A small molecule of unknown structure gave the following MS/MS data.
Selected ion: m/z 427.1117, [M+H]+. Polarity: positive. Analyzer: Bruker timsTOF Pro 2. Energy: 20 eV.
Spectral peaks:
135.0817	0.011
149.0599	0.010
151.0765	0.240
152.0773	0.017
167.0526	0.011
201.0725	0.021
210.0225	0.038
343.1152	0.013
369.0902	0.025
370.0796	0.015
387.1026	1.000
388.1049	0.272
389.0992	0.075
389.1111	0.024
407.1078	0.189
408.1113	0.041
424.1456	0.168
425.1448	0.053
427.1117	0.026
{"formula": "C19H20F2N2O5S", "smiles": "COc1cc(CCNS(=O)(=O)c2ccc3c(c2)CCC(=O)N3)ccc1OC(F)F"}
